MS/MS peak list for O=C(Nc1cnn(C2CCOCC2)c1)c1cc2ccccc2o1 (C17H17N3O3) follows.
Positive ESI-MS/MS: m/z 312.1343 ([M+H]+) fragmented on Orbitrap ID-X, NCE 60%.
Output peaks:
ProductMz,Rel. Int.
228.0765,9
212.0578,6
145.0279,100
119.0486,6
110.0343,7
91.0537,6
89.0381,3
85.0642,4
82.0395,11
67.0537,35
65.0381,3
57.0695,16
57.0331,3
55.0539,23
43.0176,18
41.0383,7
